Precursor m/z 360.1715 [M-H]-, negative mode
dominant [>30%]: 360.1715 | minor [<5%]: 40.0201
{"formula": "C22H23N3O2", "smiles": "c1cc(C#N)ccc1C(=O)Nc1ccc2c(c1)CCC(=O)N2CCC(C)C", "instrument": "Orbitrap ID-X", "collision_energy": "NCE 20"}
